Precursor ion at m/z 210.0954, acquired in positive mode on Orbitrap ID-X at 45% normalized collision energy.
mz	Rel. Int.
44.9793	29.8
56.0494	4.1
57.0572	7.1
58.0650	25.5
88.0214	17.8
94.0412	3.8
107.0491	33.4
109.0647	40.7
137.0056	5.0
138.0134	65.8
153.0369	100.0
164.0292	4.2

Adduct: [M+H]+
Formula: C11H15NOS
Smiles: COc1ccc2c(c1)CN(C)CCS2
